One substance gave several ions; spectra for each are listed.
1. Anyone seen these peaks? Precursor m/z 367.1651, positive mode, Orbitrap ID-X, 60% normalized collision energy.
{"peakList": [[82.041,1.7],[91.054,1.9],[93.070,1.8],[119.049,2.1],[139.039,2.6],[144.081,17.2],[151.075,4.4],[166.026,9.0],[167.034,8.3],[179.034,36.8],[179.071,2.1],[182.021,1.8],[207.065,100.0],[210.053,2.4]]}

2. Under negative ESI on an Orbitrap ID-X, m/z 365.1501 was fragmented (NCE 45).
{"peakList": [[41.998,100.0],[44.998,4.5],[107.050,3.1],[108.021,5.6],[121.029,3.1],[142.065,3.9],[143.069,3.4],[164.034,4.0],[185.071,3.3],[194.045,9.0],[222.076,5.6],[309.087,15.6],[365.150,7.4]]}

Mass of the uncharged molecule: 366.1578 from 367.1651 as [M+H]+; 366.1574 from 365.1501 as [M-H]-.
Formula: C21H22N2O4
Fragments: from the [M+H]+ precursor, 207.065 C11H11O4+, 179.034 C9H7O4+, 167.034 C8H7O4+, 166.026 C8H6O4+, 144.081 C10H10N+
Class: Organoheterocyclic compounds > Indoles and derivatives
Smiles: COc1cc2c(cc1C(=O)NCCc1c[nH]c3ccccc13)OCCCO2
